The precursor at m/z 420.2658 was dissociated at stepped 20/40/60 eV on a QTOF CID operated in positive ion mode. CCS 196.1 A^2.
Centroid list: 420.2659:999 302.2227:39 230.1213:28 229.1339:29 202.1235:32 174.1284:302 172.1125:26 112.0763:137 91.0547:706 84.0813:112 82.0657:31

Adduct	[M+H]+
Neutral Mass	419.2573
Precursor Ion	C26H34N3O2+
Fragments	174.1284 C12H16N+; 112.0763 C6H10NO+; 91.0547 C7H7+
Diagnostic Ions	91.0547 = benzyl/tropylium, 84.0813 = tetrahydropyridinium (piperidine type)
Formula	C26H33N3O2
Rdbe	12
Groups	amide; tertiary amine; benzene ring; piperidine
Smiles	O=C(NC1CCN(Cc2ccccc2)CC1)C1CCCN(C(=O)Cc2ccccc2)C1
